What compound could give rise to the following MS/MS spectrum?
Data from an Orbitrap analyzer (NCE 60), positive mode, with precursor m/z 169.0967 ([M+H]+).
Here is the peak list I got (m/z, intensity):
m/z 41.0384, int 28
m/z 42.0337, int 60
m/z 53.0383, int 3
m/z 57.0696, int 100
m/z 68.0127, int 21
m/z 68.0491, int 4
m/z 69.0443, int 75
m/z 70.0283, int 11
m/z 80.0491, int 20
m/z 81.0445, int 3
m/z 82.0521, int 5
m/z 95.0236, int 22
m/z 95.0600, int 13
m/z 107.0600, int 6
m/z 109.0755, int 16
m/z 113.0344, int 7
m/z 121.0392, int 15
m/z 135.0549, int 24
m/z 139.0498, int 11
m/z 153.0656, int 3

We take [M+H]+, so the intact neutral weighs 169.0967 - 1.0073 = 168.0894 Da.
Single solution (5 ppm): C8H12N2O2, -2.7 ppm, RDBE 4.
Fragment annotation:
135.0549 C7H7N2O+, loss of CH6O
121.0392 C6H5N2O+, loss of C2H8O
109.0755 C6H9N2+, loss of C2H4O2
95.0236 C4H3N2O+, loss of C4H10O
69.0443 C3H5N2+, loss of C5H8O2
57.0696 C4H9+, loss of C4H4N2O2; butyl cation
41.0384 C3H5+, loss of C5H8N2O2
Rough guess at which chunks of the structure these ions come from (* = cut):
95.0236 *C(=O)c1cn[nH]c1*
69.0443 *c1cn[nH]c1*
57.0696 *C(C)(C)C
Spectrum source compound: CC(C)(C)c1[nH]ncc1C(=O)O, C8H12N2O2.
